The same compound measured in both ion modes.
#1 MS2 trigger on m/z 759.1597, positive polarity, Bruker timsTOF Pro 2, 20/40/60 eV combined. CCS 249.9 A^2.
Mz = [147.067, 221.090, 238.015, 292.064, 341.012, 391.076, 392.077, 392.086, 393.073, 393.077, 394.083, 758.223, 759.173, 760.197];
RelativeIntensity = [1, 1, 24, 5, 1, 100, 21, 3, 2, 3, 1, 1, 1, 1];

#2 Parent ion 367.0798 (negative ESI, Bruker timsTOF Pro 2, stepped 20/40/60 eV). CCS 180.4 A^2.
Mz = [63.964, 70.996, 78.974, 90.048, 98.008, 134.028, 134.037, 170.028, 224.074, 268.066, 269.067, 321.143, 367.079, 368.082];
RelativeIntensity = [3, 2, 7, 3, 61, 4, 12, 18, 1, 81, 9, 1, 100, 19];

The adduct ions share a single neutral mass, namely 368.0852 from 759.1597 as [2M+Na]+, 368.0871 from 367.0798 as [M-H]-.
formula	C16H20N2O4S2
fragments	from the [M-H]- precursor, 268.066 C12H14NO4S-; 170.028 C7H8NO2S-; 134.037 C8H6O2-; 98.008 C4H4NS-; 78.974 HNO2S-
smiles	CCC(C)(NS(=O)(=O)Cc1cccc(C(=O)O)c1)c1nc(C)cs1
